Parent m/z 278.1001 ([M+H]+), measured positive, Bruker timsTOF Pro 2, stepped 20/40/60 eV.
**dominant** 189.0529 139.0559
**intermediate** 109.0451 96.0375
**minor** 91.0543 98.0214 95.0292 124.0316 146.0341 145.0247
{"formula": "C12H14F3NO3", "smiles": "COc1ccc(C(NC(=O)C(C)O)C(F)(F)F)cc1"}
